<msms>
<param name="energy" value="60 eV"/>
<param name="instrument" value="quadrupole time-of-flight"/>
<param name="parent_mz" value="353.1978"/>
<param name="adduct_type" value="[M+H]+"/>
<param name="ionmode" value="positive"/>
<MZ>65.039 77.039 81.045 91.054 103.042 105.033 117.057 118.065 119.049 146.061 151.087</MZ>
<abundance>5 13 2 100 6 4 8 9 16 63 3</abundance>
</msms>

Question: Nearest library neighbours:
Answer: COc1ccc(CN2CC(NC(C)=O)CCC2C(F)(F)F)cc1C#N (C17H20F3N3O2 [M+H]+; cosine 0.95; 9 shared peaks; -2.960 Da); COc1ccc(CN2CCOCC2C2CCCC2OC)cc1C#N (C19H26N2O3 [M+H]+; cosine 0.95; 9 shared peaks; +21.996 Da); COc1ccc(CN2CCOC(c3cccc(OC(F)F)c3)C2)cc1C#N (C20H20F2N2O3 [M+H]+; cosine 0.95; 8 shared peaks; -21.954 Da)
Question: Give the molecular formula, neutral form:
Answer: C20H24N4O2
Question: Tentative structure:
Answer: COc1ccc(CNC2CCOC2c2cnn(CC3CC3)c2)cc1C#N
